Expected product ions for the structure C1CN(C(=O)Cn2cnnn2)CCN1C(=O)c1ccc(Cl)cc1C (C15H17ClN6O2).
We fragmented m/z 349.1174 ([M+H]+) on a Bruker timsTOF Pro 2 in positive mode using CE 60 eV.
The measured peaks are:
m/z 89.039 (213) <C7H5+>, m/z 99.000 (132), m/z 125.016 (999) <C7H6Cl+>, m/z 153.011 (252) <C8H6ClO+>.
Ion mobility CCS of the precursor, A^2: 179.2
